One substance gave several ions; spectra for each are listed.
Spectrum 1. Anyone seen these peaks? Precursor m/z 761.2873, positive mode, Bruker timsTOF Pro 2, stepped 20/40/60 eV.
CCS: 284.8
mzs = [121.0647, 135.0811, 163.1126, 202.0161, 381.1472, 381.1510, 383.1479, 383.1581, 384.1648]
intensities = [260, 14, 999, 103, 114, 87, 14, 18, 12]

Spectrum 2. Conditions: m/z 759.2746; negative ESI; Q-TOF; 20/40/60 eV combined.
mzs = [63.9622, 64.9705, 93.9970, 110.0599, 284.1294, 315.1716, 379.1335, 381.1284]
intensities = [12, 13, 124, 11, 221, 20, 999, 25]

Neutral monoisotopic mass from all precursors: 380.1400 from 761.2873 as [2M+H]+, 380.1409 from 759.2746 as [2M-H]-.
{"formula": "C18H24N2O5S", "fragments": "from the [2M-H]- precursor, 379.1335 C18H23N2O5S-; 284.1294 C17H18NO3-; 93.9970 CH4NO2S-", "smiles": "CCCOc1ccc(CNC(=O)c2cc(S(=O)(=O)NC)oc2C)c(C)c1"}
